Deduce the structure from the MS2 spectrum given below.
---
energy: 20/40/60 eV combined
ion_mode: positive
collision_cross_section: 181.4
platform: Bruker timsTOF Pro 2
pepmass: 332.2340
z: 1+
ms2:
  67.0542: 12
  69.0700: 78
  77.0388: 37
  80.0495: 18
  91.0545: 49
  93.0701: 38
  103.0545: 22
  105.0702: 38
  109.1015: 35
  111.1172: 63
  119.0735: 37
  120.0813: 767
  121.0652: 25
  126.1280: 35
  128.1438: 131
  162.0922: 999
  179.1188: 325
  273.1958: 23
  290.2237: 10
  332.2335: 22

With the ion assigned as [M+H]+, the free molecule has mass 332.2340 - 1.0073 = 331.2267.
Entry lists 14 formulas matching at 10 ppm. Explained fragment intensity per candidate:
C19H29N3O2 +2.3 ppm, 100%
C14H30ClN7 +4.8 ppm, 65%
C12H26FN9O +6.9 ppm, 63%
C24H29N -9.9 ppm, 50%
Fragments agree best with C19H29N3O2, which has 7 rings plus double bonds and a +2.3 ppm error.
Annotated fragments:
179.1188 C10H15N2O+, loss of C9H15NO
162.0922 C10H12NO+, loss of C9H18N2O
128.1438 C8H18N+, loss of C11H12N2O2
120.0813 C8H10N+, loss of C11H20N2O2
111.1172 C8H15+, loss of C11H15N3O2
91.0545 C7H7+, loss of C12H23N3O2; benzyl/tropylium
69.0700 C5H9+, loss of C14H21N3O2
These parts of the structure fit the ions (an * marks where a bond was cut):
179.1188 *NCc1cccc(CNC(C)=O)c1
162.0922 *Cc1cccc(CNC(C)=O)c1
128.1438 *NCC1CCC(C)CC1
111.1172 *CC1CCC(C)CC1
Answer: N-({3-[({[(4-methylcyclohexyl)methyl]carbamoyl}amino)methyl]phenyl}methyl)acetamide; C19H29N3O2; CC(=O)NCc1cccc(CNC(=O)NCC2CCC(C)CC2)c1
Alternative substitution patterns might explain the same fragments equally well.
